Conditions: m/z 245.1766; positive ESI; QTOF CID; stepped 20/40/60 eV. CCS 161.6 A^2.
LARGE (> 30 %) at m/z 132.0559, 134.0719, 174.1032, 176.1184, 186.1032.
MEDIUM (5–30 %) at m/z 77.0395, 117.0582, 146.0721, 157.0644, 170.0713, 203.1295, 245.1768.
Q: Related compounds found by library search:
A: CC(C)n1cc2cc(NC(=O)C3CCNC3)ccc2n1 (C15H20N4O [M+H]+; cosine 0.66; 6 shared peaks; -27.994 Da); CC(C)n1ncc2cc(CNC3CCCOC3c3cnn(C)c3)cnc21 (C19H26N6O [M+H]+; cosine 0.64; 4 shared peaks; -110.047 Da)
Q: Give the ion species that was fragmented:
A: [M+H]+
Q: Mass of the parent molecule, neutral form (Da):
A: 244.1688
Q: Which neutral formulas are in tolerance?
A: C14H20N4 (+2.2 ppm), C11H21FN4O (-2.5 ppm), C13H25ClN2 (-5.3 ppm), C13H24O4 (+7.6 ppm)
Q: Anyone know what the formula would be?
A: C14H20N4
Q: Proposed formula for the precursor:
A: C14H21N4+
Q: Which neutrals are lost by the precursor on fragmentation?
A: C3H6 (propene) to 203.1295
Q: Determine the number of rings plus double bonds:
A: 7
Q: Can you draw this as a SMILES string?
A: C=C(C)CNCc1cnc2c(cnn2C(C)C)c1
